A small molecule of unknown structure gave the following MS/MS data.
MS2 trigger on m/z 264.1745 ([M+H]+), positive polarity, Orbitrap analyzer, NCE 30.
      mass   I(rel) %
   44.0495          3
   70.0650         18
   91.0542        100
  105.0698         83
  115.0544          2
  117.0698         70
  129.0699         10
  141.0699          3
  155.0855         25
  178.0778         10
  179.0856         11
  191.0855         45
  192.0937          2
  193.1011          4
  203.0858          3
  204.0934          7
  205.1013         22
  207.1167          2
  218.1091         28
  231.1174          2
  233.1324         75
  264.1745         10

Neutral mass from [M+H]+: 264.1745 - 1.0073 = 263.1672 Da.
Candidates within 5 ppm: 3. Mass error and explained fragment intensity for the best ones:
C19H21N -0.7 ppm, 99%
C9H19F2N7 +0.8 ppm, 46%
C11H25N3O2S +1.8 ppm, 19%
The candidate C19H21N wins on explained fragment intensity; error -0.7 ppm, RDBE 10.
Top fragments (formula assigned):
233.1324 C18H17+, loss of methylamine (CH5N)
191.0855 C15H11+, loss of C4H11N
117.0698 C9H9+, loss of C10H13N
105.0698 C8H9+, loss of C11H13N
91.0542 C7H7+, loss of C12H15N; benzyl/tropylium
Give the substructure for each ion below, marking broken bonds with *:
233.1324 *CCC=C1c2ccccc2CCc2ccccc21
What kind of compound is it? Benzenoids > Dibenzocycloheptenes
The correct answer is nortriptyline, C19H21N, SMILES CNCCC=C1c2ccccc2CCc2ccccc21.
